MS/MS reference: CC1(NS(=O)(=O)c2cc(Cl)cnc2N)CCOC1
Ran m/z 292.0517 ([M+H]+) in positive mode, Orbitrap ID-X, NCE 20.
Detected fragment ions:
m/z  Height
43.018  10
57.070  2
67.054  2
85.065  100
207.994  35
208.978  11
292.052  23
